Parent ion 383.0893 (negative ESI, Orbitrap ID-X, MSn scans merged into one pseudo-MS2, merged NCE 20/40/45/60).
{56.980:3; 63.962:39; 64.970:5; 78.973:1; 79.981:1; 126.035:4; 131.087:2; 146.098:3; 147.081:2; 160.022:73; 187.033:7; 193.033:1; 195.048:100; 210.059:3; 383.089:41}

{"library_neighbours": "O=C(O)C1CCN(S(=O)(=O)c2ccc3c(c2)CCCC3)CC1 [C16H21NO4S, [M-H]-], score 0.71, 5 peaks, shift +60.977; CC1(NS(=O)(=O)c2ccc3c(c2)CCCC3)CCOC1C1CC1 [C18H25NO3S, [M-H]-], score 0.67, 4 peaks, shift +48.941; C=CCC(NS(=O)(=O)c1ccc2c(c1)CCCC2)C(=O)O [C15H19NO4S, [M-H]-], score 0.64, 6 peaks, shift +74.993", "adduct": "[M-H]-", "formula": "C20H20N2O2S2", "fragments": "195.048 C10H11O2S-; 160.022 C9H6NS-; 63.962 O2S-", "groups": "sulfonamide, benzene ring, pyridine, thiophene", "smiles": "O=S(=O)(NCc1cccnc1-c1cccs1)c1ccc2c(c1)CCCC2"}
